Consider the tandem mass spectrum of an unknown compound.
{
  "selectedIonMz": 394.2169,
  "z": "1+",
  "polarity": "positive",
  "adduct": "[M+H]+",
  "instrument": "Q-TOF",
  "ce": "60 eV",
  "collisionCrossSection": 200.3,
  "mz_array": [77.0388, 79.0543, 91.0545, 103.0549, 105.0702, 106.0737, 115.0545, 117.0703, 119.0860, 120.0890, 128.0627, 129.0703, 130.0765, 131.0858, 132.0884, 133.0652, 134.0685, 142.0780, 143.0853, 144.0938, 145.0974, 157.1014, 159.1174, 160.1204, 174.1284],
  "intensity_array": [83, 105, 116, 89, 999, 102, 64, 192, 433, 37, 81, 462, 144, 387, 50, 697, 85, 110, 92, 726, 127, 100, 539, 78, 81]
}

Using [M+H]+, the arithmetic 394.2169 - 1.0073 gives 393.2096 Da for M.
Neutral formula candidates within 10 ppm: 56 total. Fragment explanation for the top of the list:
C20H29ClFN5 +0.2 ppm, 90%
C28H27NO +0.9 ppm, 90%
C18H25F2N7O +1.9 ppm, 92%
C16H30F2N5O2P -2.3 ppm, 92%
C20H31N3O3S +2.6 ppm, 97%
Going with C20H31N3O3S here - most fragments fit it, +2.6 ppm off, RDBE 7.
Given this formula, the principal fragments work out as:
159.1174 C12H15+, loss of C8H17N3O3S
144.0938 C11H12+, loss of C9H20N3O3S
129.0703 C10H9+, loss of C10H23N3O3S
119.0860 C9H11+, loss of C11H21N3O3S
105.0702 C8H9+, loss of C12H23N3O3S
Substructures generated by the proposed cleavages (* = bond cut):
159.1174 *CCC(C*)c1ccc(C)cc1C
119.0860 *C(*)c1ccc(C)cc1C
105.0702 *c1ccc(C)cc1C
Here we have 3-(2,4-dimethylphenyl)-N-[(1-methanesulfonylpiperidin-4-yl)methyl]pyrrolidine-1-carboxamide, C20H31N3O3S, whose SMILES is C1CC(CNC(=O)N2CCC(c3ccc(C)cc3C)C2)CCN1S(C)(=O)=O.
